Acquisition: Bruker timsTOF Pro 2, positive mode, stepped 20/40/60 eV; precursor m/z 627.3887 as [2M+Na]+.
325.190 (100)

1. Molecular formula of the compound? C18H26N2O2
2. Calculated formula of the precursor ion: C36H52N4NaO4+
